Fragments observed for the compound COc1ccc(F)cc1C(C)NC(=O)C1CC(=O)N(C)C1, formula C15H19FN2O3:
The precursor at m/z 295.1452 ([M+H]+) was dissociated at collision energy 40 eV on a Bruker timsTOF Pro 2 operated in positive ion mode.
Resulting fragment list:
strong:
153.072 [C9H10FO+],138.048 [C8H7FO+],103.055
medium:
123.061 [C8H8F+],77.040,133.066,109.046 [C7H6F+]
weak:
98.061 [C5H8NO+],121.046 [C8H6F+],125.040 [C7H6FO+],137.040 [C8H6FO+],101.039
